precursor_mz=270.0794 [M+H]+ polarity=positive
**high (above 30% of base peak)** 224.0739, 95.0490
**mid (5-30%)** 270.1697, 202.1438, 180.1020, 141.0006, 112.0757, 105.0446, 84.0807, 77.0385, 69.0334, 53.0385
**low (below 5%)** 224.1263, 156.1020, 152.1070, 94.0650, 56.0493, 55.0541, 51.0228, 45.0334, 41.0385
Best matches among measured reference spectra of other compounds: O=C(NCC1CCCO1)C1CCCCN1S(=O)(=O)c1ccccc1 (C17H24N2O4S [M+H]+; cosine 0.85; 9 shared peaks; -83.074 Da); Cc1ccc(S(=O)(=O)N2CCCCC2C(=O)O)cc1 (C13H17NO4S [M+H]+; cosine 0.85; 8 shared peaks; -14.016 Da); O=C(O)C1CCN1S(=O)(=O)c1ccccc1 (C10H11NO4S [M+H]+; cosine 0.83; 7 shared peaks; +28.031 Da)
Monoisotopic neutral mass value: 269.0722
So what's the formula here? C12H15NO4S
Which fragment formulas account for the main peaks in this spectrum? 224.0739 C11H14NO2S+; 141.0006 C6H5O2S+; 95.0490 C6H7O+
Neutral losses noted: CH2O2 (formic acid (or H2O + CO)) to 224.0739
Any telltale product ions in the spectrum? 84.0807 = tetrahydropyridinium (piperidine type); 77.0385 = phenyl
SMILES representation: O=C(O)C1CCCCN1S(=O)(=O)c1ccccc1
Instrument: Orbitrap ID-X
Collision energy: stepped or merged NCE 20/30/60
